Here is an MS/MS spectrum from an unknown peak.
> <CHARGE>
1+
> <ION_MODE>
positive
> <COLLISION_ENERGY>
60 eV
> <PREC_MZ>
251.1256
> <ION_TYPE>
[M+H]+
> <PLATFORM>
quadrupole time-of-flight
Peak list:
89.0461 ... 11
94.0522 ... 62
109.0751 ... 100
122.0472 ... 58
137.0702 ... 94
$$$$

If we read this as [M+H]+, the neutral should be 251.1256 - 1.0073 = 250.1183 Da.
At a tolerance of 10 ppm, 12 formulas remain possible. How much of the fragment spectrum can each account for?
C10H14N6O2 +2.0 ppm, 100%
C7H15FN6O3 -2.6 ppm, 71%
C8H19N4O3P -4.6 ppm, 71%
C9H19ClN4O2 -5.3 ppm, 21%
C5H14F4N6O +7.2 ppm, 79%
Fragment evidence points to C10H14N6O2; deviation +2.0 ppm, 7 rings plus double bonds.
Can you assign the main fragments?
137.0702 C7H9N2O+, loss of C3H6N4O
109.0751 C6H9N2+, loss of C4H6N4O2
94.0522 C5H6N2+, loss of C5H9N4O2
Bond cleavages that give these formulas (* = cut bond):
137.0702 *C(=O)c1cn(C)nc1CC
109.0751 *c1cn(C)nc1CC
Annotation: CCc1nn(C)cc1C(=O)Nc1n[nH]c(OC)n1, C10H14N6O2
